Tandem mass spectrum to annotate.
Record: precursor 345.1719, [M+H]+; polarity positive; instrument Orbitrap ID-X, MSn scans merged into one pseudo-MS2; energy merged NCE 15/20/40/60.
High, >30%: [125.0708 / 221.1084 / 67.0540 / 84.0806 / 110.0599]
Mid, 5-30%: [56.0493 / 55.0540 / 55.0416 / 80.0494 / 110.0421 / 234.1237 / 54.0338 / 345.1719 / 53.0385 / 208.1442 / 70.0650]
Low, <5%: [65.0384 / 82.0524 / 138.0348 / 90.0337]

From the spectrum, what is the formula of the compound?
C18H21FN4O2
SMILES:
CCc1cnc(OC2CCN(C(=O)Nc3ccccc3F)CC2)nc1
